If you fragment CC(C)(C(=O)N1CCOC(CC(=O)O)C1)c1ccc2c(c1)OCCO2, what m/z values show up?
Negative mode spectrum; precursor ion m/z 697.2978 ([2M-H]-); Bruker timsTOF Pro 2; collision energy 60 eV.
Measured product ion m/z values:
177.0925:16[C11H13O2-] 221.0819:58[C12H13O4-] 264.1240:19[C14H18NO4-] 274.1443:12[C16H20NO3-] 304.1554:2[C17H22NO4-] 348.1434:100[C18H22NO6-]
